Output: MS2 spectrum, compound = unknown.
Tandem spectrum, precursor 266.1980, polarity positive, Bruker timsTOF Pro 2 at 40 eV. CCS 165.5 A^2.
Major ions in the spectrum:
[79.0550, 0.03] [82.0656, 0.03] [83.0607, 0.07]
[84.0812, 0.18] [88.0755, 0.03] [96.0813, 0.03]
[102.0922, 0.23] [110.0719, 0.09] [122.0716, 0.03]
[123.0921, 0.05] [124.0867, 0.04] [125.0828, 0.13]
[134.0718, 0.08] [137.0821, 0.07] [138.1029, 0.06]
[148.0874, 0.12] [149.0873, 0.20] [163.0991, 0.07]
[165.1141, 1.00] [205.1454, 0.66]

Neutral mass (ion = [M+H]+): 266.1980 - 1.0073 = 265.1907 Da.
At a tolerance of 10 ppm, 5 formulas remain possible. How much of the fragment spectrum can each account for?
C13H23N5O +1.7 ppm, 94%
C10H24FN5O2 -2.6 ppm, 76%
C11H28N3O2P -4.5 ppm, 74%
C12H28ClN3O -5.2 ppm, 64%
C12H27NO5 +6.8 ppm, 31%
Going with C13H23N5O here - most fragments fit it, +1.7 ppm off, RDBE 5.
Interpretation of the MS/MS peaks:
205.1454 C11H17N4+, loss of C2H7NO
165.1141 C8H13N4+, loss of C5H11NO
125.0828 C5H9N4+, loss of C8H15NO
102.0922 C5H12NO+, loss of C8H12N4
84.0812 C5H10N+, loss of C8H14N4O
Each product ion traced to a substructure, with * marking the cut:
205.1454 *C(C)CN(CC(*)C)c1nnc(C)c(C)n1
125.0828 *N(*)c1nnc(C)c(C)n1
Pretty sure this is 2-[(2R,6S)-4-(5,6-dimethyl-1,2,4-triazin-3-yl)-2,6-dimethylpiperazin-1-yl]ethan-1-ol, C13H23N5O, SMILES Cc1nnc(N2CC(C)N(CCO)C(C)C2)nc1C.
Similar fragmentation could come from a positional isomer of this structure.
